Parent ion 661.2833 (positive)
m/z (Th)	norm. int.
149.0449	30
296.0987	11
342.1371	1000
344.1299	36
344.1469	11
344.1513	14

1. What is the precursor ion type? [2M+Na]+
2. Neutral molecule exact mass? 319.1467
3. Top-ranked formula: C15H21N5OS
4. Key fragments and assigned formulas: 342.1371 C15H21N5NaOS+
5. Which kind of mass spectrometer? Bruker timsTOF Pro 2
6. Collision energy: 20/40/60 eV combined
7. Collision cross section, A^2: 251.4
